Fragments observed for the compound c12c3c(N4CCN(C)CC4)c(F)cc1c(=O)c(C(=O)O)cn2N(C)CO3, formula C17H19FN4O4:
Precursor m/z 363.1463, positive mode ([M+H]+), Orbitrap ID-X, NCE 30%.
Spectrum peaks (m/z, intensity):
70.0648:7 72.0804:100 277.0623:2 320.1046:5
